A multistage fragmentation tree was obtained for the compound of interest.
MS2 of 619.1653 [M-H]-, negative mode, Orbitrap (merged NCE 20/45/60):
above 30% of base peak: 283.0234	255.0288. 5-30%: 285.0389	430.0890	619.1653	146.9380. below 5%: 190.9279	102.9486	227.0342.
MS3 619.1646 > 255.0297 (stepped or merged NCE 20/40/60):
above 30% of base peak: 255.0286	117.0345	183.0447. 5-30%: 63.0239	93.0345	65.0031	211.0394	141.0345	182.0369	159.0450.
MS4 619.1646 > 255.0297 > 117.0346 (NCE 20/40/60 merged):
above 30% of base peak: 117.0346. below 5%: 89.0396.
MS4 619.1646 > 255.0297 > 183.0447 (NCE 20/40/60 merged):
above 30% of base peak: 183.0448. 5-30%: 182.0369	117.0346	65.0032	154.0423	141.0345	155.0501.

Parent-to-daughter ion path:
C29H31O15- -(C15H24O10)-> C14H7O5-
Neutral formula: C29H32O15. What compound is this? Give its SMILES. CC(=O)OC1C(O)C(C)OC(Oc2c(-c3ccc(O)cc3)oc3cc(OC4OC(C)C(O)C(O)C4O)cc(O)c3c2=O)C1O.
